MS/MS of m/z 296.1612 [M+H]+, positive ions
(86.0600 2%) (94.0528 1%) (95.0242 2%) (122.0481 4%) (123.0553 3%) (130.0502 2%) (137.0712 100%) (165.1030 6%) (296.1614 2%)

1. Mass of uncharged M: 295.1532
2. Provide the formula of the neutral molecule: C14H21N3O4
3. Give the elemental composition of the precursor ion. C14H22N3O4+
4. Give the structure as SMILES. CCn1nc(C(C)C)cc1C(=O)N1CCOC(C(=O)O)C1
5. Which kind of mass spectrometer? Bruker timsTOF Pro 2
6. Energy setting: 40 eV
